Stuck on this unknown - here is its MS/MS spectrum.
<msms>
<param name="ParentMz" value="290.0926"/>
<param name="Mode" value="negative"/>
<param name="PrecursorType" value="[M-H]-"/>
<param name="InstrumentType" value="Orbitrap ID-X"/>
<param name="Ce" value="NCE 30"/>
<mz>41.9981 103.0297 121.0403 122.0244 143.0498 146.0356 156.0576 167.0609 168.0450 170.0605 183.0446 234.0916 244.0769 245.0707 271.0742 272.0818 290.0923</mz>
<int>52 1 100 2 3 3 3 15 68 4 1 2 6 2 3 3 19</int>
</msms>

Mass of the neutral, [M-H]- basis: 290.0926 + 1.0073 = 291.0999 Da
5 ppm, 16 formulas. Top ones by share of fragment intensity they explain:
C10H10FN9O +2.2 ppm, 93%
C17H13N3O2 -3.1 ppm, 98%
C8H15FN7O2P -3.5 ppm, 97%
C9H15ClFN7O -4.1 ppm, 95%
Scoring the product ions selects C17H13N3O2 (mass error -3.1 ppm, RDBE 13).
What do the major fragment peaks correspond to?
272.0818 C17H10N3O-, loss of water (H2O)
170.0605 C11H8NO-, loss of C6H4N2O
168.0450 C11H6NO-, loss of C6H6N2O
167.0609 C11H7N2-, loss of C6H5NO2
143.0498 C10H7O-, loss of C7H5N3O
121.0403 C6H5N2O-, loss of C11H7NO
41.9981 CNO-, loss of C16H12N2O; cyanate
The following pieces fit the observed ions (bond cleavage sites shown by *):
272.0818 *c1ccc2ccccc2c1C=NNC(=O)c1ccncc1
170.0605 *N=Cc1c(O)ccc2ccccc12
168.0450 *N=Cc1c(O)ccc2ccccc12
167.0609 *NN=Cc1c(*)ccc2ccccc12
Spectrum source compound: c1ccc2c(C=NNC(=O)c3ccncc3)c(O)ccc2c1, C17H13N3O2.
